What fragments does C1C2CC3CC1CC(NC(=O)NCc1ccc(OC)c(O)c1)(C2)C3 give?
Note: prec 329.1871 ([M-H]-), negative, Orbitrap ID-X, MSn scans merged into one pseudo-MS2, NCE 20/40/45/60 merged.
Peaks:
Big peaks (above 30% of base peak)	93.0346 [C6H5O-],121.0295 [C7H5O2-],137.0481 [C7H7NO2-],314.1634 [C18H22N2O3-],329.1864 [C19H25N2O3-]
Mid-size peaks (5-30%)	41.9983 [CNO-],136.0403 [C7H6NO2-],152.0712 [C8H10NO2-],193.1345 [C11H17N2O-]
Small peaks (below 5%)	41.0031 [C2HO-]
